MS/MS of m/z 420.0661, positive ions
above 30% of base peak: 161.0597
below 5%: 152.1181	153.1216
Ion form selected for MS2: [M+H]+. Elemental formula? C20H18ClNO5S. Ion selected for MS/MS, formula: C20H19ClNO5S+. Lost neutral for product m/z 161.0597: C10H10ClNO3S. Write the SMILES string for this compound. o1c(CNC(=O)C2(S(=O)(=O)c3ccc(Cl)cc3)CC2)cc2cccc(OC)c12. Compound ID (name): 1-(4-chlorobenzenesulfonyl)-N-[(7-methoxy-1-benzofuran-2-yl)methyl]cyclopropane-1-carboxamide. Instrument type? Orbitrap ID-X. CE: NCE 20.
